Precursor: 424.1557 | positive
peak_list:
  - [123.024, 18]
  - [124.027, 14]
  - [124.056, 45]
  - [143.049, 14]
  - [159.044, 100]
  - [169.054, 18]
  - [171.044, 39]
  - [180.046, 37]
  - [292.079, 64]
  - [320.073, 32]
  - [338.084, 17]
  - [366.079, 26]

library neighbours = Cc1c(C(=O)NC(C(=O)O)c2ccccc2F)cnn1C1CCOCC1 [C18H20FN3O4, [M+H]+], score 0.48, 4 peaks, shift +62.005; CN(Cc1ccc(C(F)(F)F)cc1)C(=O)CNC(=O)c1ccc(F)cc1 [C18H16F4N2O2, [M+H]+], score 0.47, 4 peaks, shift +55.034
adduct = [M+H]+
candidate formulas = C24H22FNO5 (+0.5 ppm), C12H22F5N7O2S (+2.0 ppm), C25H18FN5O (-2.6 ppm), C19H32Cl2NO3P (-3.0 ppm), C12H25F4N7OS2 (-3.3 ppm); 85 CHNOPSFCl formulas within 5 ppm
formula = C24H22FNO5
fragments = 338.084 C19H13FNO4+; 320.073 C19H11FNO3+; 180.046 C9H7FNO2+; 169.054 C8H8FNO2+; 124.056 C7H7FN+; 123.024 C7H4FO+
rdbe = 14
smiles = CCOc1c2c(c(OCC)c3ccccc13)C(=O)N(c1ccc(CC(=O)O)c(F)c1)C2
instrument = Orbitrap ID-X
collision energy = NCE 60
